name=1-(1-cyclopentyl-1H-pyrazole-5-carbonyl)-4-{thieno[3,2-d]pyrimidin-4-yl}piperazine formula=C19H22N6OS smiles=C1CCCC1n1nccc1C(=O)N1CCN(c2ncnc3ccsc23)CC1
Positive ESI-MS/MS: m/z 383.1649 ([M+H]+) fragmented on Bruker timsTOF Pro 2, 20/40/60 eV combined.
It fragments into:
95.025	18	C4H3N2O+
138.067	3	C6H8N3O+
151.033	4
163.089	3
164.083	17	C8H10N3O+
178.044	13	C8H8N3S+
221.087	21	C10H13N4S+
232.146	3	C13H18N3O+
315.103	25	C14H15N6OS+
383.167	100	C19H23N6OS+
